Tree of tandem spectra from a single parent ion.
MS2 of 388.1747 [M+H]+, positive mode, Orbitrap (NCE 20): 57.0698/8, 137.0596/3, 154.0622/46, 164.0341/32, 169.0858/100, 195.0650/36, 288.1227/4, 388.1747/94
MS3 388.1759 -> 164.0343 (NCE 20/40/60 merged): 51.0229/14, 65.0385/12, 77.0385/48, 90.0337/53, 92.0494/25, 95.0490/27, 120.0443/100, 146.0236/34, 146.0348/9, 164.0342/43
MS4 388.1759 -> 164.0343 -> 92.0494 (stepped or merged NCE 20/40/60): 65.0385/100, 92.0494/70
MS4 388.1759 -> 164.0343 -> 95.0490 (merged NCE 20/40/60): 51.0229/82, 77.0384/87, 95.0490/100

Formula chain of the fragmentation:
C21H26NO6+ -(C13H20O3)-> C8H6NO3+ -(C2O3)-> C6H6N+
Q: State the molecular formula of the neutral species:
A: C21H25NO6
Q: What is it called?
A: Isobutyl 4-(3,4,5-trimethoxybenzamido)benzoate
Q: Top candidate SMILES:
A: COc1cc(C(=O)Nc2ccc(C(=O)OCC(C)C)cc2)cc(OC)c1OC
